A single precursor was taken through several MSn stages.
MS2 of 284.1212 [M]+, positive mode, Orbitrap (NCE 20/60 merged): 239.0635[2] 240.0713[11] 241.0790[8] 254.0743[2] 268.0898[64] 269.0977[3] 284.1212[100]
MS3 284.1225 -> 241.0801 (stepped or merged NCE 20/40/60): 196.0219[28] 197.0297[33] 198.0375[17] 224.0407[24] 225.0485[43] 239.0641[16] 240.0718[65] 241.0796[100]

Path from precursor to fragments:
C16H18N3S+ -(C2H5N)-> C14H13N2S+
Molecular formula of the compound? C16H18N3S+
What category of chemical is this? Benzothiazines
Enter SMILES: n1c2ccc(=[N+](C)C)cc-2sc2cc(N(C)C)ccc12
